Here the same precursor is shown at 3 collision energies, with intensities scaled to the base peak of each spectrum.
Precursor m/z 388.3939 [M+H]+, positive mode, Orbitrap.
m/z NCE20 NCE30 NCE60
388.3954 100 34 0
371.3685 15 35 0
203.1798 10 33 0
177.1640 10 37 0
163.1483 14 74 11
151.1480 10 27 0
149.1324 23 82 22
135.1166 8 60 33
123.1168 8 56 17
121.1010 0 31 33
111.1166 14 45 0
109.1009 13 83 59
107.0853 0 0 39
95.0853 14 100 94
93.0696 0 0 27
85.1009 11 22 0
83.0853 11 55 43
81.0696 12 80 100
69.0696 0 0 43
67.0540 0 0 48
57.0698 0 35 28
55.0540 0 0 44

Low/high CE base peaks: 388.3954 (C27H50N+) / 81.0696 (C6H9+).
FRAGMENTS	371.3685 C27H47+; 203.1798 C15H23+; 177.1640 C13H21+; 163.1483 C12H19+; 151.1480 C11H19+; 149.1324 C11H17+; 135.1166 C10H15+; 123.1168 C9H15+
FORMULA	C27H49N
SMILES	CC(C)CCCC(C)C1CCC2C3CCC4CC(N)CCC4(C)C3CCC12C
